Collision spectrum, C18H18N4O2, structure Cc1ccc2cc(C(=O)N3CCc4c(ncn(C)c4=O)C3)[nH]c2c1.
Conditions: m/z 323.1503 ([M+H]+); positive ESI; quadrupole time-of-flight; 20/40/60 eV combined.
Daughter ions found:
 Product m/z    Intensity        label
--------------------------------------
     80.0499            8
     92.0499           20
    103.0546           15
    130.0657            8       C9H8N+
    149.0716           28     C8H9N2O+
    158.0607           22     C10H8NO+
    192.0774          100   C9H10N3O2+
    323.1510           10  C18H19N4O2+
